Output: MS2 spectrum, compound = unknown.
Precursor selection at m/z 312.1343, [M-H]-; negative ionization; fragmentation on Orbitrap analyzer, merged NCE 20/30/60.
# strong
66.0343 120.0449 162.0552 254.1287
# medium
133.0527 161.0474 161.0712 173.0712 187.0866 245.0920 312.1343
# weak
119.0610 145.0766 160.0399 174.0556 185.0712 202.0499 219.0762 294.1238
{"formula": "C17H19N3O3", "smiles": "O=C(COc1ccc2c(c1)NC(=O)CC2)NCCn1cccc1"}
